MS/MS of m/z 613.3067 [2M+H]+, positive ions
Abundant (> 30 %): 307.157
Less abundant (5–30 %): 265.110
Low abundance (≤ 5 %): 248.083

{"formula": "C15H19FN4O2", "fragments": "307.157 C15H20FN4O2+; 265.110 C12H14FN4O2+", "groups": "amide, urea, pyridine, piperidine, aryl fluoride", "smiles": "CC(C)N1C(=O)NC2CN(C(=O)c3ccncc3F)CCC21", "instrument": "Bruker timsTOF Pro 2", "collision_energy": "40 eV", "ccs": "235.2"}
